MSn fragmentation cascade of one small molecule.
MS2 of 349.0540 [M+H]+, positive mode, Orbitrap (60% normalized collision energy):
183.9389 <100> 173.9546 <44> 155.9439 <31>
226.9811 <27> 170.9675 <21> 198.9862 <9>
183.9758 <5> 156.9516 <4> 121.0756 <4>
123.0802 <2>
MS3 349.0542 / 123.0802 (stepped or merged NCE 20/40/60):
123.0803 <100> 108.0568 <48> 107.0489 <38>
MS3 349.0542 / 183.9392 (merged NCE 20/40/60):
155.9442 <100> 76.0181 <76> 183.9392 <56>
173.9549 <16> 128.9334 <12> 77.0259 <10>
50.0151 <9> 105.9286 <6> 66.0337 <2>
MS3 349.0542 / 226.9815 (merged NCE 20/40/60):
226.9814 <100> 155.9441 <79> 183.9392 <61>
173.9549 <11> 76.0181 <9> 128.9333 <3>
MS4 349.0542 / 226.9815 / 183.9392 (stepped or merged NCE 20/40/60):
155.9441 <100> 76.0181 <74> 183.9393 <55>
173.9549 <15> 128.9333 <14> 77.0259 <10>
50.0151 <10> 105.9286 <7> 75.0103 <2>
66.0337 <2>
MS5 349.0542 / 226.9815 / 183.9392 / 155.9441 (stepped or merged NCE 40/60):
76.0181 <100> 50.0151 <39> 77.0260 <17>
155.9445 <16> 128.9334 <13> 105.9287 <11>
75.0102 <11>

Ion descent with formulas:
C16H18BrN2O2+, minus C8H7BrN2O gives C8H11O+
C16H18BrN2O2+, minus C10H15NO gives C6H3BrNO+
C16H18BrN2O2+, minus C8H10O gives C8H8BrN2O+, minus C2H5N gives C6H3BrNO+, minus CO gives C5H3BrN+
State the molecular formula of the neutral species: C16H17BrN2O2. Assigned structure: Cc1ccc(OCCNC(=O)c2cncc(Br)c2)cc1C.
